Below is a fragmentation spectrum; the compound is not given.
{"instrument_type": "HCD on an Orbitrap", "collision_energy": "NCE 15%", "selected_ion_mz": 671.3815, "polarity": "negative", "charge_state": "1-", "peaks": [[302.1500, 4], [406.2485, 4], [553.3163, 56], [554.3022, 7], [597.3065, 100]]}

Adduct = [M-H]-
Neutral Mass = 672.3887
Precursor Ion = C39H51N4O6-
Fragments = 597.3065 C35H41N4O5-, 554.3022 C34H40N3O4-, 553.3163 C34H41N4O3-, 406.2485 C25H32N3O2-, 302.1500 C16H20N3O3-
Formula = C39H52N4O6
Rdbe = 16
Class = Hybrid peptides
Groups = amide, alcohol, carbamate, benzene ring
Smiles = CC(C)CC(NC(=O)C(Cc1ccccc1)CC(O)C(Cc1ccccc1)NC(=O)OC(C)(C)C)C(=O)NC(Cc1ccccc1)C(N)=O
